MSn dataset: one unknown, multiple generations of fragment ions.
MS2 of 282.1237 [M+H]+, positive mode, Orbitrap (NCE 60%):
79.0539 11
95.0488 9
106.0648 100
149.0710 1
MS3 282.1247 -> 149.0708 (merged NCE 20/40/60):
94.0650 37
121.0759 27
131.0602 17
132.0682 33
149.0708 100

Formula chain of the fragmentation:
C16H16N3O2+ -(C8H7NO)-> C8H9N2O+
FORMULA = C16H15N3O2
SMILES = O=C1CN(C(=O)CNc2ccccc2)c2ccccc2N1
